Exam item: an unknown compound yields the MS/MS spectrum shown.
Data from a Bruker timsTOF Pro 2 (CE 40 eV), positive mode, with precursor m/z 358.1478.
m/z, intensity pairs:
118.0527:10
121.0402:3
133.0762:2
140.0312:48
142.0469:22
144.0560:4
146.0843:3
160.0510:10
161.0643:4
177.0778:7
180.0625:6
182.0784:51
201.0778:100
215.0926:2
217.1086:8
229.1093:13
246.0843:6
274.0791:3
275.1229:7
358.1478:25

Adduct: [M+H]+
Formula: C18H17F2N5O
Smiles: Cc1noc(-c2cccnc2NC2CCN(c3c(F)cccc3F)C2)n1
Name: N-[1-(2,6-difluorophenyl)pyrrolidin-3-yl]-3-(3-methyl-1,2,4-oxadiazol-5-yl)pyridin-2-amine
